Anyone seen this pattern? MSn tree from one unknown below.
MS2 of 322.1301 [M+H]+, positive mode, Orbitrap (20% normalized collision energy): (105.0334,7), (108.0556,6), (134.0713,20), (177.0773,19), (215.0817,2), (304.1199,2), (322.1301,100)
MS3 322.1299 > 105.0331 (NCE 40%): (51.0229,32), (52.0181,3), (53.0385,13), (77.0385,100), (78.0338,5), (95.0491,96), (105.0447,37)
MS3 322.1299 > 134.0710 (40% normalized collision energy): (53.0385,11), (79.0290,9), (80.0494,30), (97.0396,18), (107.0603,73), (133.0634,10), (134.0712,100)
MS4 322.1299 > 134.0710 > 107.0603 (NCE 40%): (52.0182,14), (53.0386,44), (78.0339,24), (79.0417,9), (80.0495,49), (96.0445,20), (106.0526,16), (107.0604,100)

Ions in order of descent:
C17H16N5O2+ -(C10H8N2O2)-> C7H8N3+ -(CHN)-> C6H7N2+
Deduce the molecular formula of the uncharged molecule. C17H15N5O2. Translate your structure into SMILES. n1ccnc(N2CC(NC(=O)c3cc(-c4ccccc4)on3)C2)c1.
